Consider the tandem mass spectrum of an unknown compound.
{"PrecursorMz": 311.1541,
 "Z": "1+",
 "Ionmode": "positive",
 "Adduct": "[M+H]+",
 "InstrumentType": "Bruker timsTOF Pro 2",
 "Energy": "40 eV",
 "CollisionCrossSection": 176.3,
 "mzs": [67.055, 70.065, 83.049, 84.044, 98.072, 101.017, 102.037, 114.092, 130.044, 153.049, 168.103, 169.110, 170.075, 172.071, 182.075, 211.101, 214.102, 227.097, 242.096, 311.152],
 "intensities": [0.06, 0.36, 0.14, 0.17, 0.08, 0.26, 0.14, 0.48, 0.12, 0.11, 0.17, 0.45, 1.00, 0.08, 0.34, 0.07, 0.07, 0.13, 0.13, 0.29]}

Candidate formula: C14H22N4O2S
Canonical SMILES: CC(C)c1nsc(NC2CCN(C3CCOCC3)C2=O)n1
